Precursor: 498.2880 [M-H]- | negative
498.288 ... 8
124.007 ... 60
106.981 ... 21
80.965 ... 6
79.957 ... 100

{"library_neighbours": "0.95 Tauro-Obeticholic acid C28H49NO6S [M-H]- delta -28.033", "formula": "C26H45NO6S", "diagnostic_ions": "124.007 = taurine; 79.957 = SO3 radical anion", "class": "Bile acids, alcohols and derivatives", "np_class": "Terpenoids; Steroids; Cholane steroids", "smiles": "CC(CCC(=O)NCCS(=O)(=O)O)C1CCC2C3C(O)CC4CC(O)CCC4(C)C3CCC12C", "main_genus": "Homo", "instrument": "Orbitrap ID-X, MSn scans merged into one pseudo-MS2", "collision_energy": "stepped or merged NCE 20/40/60/75"}
